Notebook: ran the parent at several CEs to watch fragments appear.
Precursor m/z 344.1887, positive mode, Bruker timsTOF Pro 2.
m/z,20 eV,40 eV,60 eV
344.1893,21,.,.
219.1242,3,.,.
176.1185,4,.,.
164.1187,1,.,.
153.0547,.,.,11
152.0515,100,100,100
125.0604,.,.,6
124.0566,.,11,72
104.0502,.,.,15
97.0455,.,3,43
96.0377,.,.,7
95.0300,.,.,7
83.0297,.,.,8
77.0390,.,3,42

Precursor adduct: [M+H]+. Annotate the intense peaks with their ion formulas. 152.0515 C8H7FNO+; 124.0566 C7H7FN+; 97.0455 C6H6F+; 77.0390 C6H5+. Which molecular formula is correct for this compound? C18H22FN5O. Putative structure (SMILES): C1CN(C(=O)c2ccc(NC)c(F)c2)CCC1n1ncc2c1CNC2.
